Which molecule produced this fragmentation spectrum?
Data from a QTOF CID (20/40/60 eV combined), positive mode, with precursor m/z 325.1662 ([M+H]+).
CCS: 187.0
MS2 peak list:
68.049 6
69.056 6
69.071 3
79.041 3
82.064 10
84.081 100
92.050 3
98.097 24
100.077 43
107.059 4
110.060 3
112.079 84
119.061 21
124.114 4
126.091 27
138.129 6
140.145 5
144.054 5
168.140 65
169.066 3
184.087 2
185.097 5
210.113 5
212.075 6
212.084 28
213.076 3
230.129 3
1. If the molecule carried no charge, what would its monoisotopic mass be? 324.1586
2. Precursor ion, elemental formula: C18H21N4O2+
3. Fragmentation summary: 212.084 C12H10N3O+, 126.091 C7H12NO+, 112.079 C6H10NO+, 100.077 C5H10NO+, 84.081 C5H10N+
4. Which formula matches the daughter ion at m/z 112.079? C6H10NO+
5. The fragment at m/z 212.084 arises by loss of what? C6H11NO
6. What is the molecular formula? C18H20N4O2
7. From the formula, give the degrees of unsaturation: 11
8. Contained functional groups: amide; benzene ring
9. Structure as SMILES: O=C(NC1CC2CCC1O2)c1ccc(-c2nc(C3CC3)n[nH]2)cc1
